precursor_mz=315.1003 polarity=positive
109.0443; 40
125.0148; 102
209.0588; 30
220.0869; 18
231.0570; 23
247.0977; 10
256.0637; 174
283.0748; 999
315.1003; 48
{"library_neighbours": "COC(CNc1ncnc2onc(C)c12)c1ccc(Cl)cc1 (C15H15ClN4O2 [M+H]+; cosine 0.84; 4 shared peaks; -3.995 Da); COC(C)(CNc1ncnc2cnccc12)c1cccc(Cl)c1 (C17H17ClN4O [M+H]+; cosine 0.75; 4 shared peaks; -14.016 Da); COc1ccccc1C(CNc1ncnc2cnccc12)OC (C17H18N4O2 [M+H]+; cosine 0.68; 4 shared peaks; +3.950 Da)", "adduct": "[M+H]+", "candidate_formulas": "C16H23ClS2 (+0.2 ppm), C7H16F5N4O2P (-0.3 ppm), C15H15N4O2P (-0.8 ppm), C16H15ClN4O (-1.3 ppm), C12H21F2O3PS (+4.2 ppm); 31 CHNOPSFCl formulas within 5 ppm", "formula": "C16H15ClN4O", "precursor_ion": "C16H16ClN4O+", "neutral_losses": "CH4O (methanol) to 283.0748", "smiles": "COC(CNc1ncnc2ncccc12)c1ccccc1Cl", "instrument": "Orbitrap ID-X", "collision_energy": "30% (normalized)"}
